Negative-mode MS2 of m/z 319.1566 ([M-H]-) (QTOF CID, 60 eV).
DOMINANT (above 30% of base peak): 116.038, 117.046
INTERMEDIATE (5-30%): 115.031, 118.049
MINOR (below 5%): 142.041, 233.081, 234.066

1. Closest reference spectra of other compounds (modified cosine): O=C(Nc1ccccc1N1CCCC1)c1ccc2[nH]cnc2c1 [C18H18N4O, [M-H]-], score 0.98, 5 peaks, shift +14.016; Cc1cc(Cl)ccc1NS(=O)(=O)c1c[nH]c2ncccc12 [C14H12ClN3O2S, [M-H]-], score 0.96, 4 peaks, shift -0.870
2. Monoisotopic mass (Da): 320.1637
3. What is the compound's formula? C19H20N4O
4. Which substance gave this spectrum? N-[2-(piperidin-1-yl)phenyl]-1H-1,3-benzodiazole-5-carboxamide
5. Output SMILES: O=C(Nc1ccccc1N1CCCCC1)c1ccc2[nH]cnc2c1
